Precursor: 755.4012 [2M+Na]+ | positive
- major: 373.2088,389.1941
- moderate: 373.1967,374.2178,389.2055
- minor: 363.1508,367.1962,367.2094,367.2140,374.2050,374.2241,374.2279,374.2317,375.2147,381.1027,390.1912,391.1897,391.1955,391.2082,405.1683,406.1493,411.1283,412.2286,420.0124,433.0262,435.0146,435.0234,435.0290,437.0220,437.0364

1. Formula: C21H26N4O2
2. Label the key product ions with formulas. 389.1941 C21H26N4NaO2+
3. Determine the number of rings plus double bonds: 11
4. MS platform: Bruker timsTOF Pro 2
5. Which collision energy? 20 eV
6. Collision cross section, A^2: 267.8
